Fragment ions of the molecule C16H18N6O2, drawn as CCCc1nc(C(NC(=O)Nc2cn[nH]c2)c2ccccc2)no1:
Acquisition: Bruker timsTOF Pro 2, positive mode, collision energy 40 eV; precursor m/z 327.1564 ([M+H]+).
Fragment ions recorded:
77.039=7 C6H5+
79.055=5 C6H7+
84.056=6 C3H6N3+
102.047=14
104.050=13 C7H6N+
106.066=25 C7H8N+
116.050=5 C8H6N+
117.058=10 C8H7N+
131.061=100 C8H7N2+
132.045=80 C8H6NO+
159.056=38 C9H7N2O+
201.103=16 C12H13N2O+
Ion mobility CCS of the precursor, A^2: 179.4
